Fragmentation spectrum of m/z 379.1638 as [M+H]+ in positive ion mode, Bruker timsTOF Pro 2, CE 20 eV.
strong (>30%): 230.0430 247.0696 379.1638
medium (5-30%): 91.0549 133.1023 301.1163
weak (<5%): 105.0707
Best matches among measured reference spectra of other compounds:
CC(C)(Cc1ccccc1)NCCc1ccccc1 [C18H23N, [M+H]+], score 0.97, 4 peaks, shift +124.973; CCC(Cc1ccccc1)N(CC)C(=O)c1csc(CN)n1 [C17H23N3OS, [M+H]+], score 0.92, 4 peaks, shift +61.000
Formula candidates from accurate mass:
C20H21F3N2O2 (+2.7 ppm), C12H25F3N4O4S (+4.4 ppm), C16H28Cl2N4O2 (-6.4 ppm); 102 CHNOPSFCl formulas within 10 ppm
What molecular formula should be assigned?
C20H21F3N2O2
Precursor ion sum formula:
C20H22F3N2O2+
Note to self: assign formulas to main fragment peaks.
301.1163 C14H16F3N2O2+, 247.0696 C10H10F3N2O2+, 230.0430 C10H7F3NO2+
What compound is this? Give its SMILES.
CC(=O)Nc1cc(C(=O)NCC(C)(C)c2ccccc2)cc(C(F)(F)F)c1
